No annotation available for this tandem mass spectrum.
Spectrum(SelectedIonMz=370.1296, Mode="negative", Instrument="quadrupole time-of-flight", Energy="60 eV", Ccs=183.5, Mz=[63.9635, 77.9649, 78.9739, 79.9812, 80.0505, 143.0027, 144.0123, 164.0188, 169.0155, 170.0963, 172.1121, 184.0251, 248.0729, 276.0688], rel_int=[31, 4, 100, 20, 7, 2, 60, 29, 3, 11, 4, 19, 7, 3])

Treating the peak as [M-H]- leaves a neutral of 370.1296 + 1.0073 = 371.1369 Da.
Within 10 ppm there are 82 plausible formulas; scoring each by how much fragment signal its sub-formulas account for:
C18H23F2NO3S +0.6 ppm, 100%
C13H21N7O4S -1.9 ppm, 99%
C21H22FNO2S +3.6 ppm, 99%
Equally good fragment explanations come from C18H23F2NO3S and C13H21N7O4S. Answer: C18H23F2NO3S, with +0.6 ppm error and RDBE 7.
Proposed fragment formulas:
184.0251 C5H8F2NO2S-, loss of C13H14O
172.1121 C12H14N-, loss of C6H8F2O3S
170.0963 C12H12N-, loss of C6H10F2O3S
164.0188 C5H7FNO2S-, loss of C13H15FO
144.0123 C5H6NO2S-, loss of C13H16F2O
79.9812 H2NO2S-, loss of C18H20F2O
78.9739 HNO2S-, loss of C18H21F2O
77.9649 NO2S-, loss of C18H22F2O
63.9635 O2S-, loss of C18H22F2NO
Structural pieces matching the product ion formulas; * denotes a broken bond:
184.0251 *NS(=O)(=O)CC1CC(F)(F)C1
79.9812 *NS(*)(=O)=O
78.9739 *NS(*)(=O)=O
77.9649 *NS(*)(=O)=O
Structure: O=S(=O)(CC1CC(F)(F)C1)NC1c2ccccc2CC12CCOCC2 (C18H23F2NO3S).
